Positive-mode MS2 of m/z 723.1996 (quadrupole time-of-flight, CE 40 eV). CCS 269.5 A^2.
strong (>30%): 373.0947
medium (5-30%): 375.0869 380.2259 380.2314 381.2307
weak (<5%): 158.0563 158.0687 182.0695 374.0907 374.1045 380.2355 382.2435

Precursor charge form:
[2M+Na]+
Anyone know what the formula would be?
C15H18N4O4S
Predicted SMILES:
Cc1c(S(=O)(=O)N2CCCC2(C)C(=O)O)cnn1-c1ccccn1
